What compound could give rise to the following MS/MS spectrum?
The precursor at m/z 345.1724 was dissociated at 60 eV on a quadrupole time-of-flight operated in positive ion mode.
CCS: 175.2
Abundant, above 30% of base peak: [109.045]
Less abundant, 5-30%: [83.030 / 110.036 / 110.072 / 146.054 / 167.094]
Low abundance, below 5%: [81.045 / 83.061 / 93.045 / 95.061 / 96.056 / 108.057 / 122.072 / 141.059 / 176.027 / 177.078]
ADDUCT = [M+H]+
FRAGMENTS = 146.054 C10H7F+; 109.045 C7H6F+; 96.056 C4H6N3+; 93.045 C5H5N2+
FORMULA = C18H21FN4O2
RDBE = 10
SMILES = CC(CCc1ccc(F)cc1)C(=O)Nc1cc2n(n1)CCN(C)C2=O
